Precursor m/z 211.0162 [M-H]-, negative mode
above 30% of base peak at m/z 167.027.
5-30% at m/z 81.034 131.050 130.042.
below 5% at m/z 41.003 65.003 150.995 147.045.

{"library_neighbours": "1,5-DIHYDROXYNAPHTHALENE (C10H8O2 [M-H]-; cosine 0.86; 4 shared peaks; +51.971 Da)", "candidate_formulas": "C8H5FN2O4 (+0.7 ppm), C5H10Cl2N4O (+1.5 ppm), C8H11ClF2S (-1.6 ppm), C9H9O4P (-1.7 ppm), C10H9ClO3 (-2.6 ppm); 7 CHNOPSFCl formulas within 5 ppm", "formula": "C10H9ClO3", "fragments": "167.027 C9H8ClO-, 131.050 C9H7O-, 130.042 C9H6O-", "smiles": "O=C(O)C1COc2ccc(Cl)cc2C1", "instrument": "Orbitrap ID-X", "collision_energy": "60% (normalized)"}
